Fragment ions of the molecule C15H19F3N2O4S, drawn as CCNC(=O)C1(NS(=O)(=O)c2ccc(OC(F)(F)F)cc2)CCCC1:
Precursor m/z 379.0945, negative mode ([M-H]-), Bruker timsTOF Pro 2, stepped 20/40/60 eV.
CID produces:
+++ [over 30%]: m/z 379.0951 [C15H18F3N2O4S-], 239.9952 [C7H5F3NO3S-]
++ [5 to 30%]: m/z 84.9913 [CF3O-], 224.9843 [C7H4F3O3S-], 176.0329
+ [up to 5%]: m/z 161.0218 [C7H4F3O-], 242.0803, 110.0415
CCS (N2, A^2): 181.7
